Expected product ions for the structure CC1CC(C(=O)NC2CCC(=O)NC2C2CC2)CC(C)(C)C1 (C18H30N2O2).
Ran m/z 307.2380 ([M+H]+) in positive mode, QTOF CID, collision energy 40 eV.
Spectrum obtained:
<pre>
69.0712[11.9]
77.0397[6.6]
79.0556[5.8]
83.0614[4.8]
83.0866[27.3]
91.0551[4.9]
93.0708[13.8]
95.0865[6.5]
96.0817[7.9]
110.0976[23.2]
121.0656[7.8]
125.1332[15.9]
137.1081[20.3]
138.0924[100.0]
155.1185[12.3]
170.1544[5.0]
</pre>
Ion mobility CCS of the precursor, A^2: 187.0
